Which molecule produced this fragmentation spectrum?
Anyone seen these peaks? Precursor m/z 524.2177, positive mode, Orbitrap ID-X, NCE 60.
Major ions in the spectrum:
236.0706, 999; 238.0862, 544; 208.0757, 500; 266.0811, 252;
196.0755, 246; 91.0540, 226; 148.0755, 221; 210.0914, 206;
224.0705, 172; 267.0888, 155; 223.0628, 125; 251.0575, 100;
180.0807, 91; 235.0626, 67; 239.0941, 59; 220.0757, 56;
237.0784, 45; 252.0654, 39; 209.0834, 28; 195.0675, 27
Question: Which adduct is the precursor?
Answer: [M+H]+
Question: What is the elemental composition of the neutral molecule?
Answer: C31H29N3O5
Question: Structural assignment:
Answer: c1ccccc1CN1C(=O)c2c(O)cccc2NC1c1ccc(OC)c(COc2ccc(NC(C)=O)cc2)c1
